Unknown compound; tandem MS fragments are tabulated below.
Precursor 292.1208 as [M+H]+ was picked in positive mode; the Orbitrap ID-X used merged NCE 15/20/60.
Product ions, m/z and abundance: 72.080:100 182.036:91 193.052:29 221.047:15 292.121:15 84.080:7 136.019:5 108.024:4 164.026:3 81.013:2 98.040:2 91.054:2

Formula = C13H14FN5O2
Smiles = O=C(NCC(=O)N1CCCC1)c1cc(F)cc2n[nH]nc12
